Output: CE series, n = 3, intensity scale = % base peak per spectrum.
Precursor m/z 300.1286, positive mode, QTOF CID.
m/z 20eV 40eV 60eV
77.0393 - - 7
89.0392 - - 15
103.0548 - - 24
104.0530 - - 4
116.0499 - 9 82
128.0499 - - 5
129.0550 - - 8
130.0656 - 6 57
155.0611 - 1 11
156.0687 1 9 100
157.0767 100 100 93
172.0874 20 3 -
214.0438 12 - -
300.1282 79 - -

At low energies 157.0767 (C10H9N2+) dominates the spectrum; 156.0687 (C10H8N2+) does so at high energies.
{"adduct": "[M+H]+", "fragments": "214.0438 C11H8N3S+, 172.0874 C10H10N3+, 157.0767 C10H9N2+, 156.0687 C10H8N2+, 155.0611 C10H7N2+, 89.0392 C7H5+", "formula": "C15H17N5S", "smiles": "CC(C)c1nsc(NCc2ccccc2-c2ncc[nH]2)n1"}
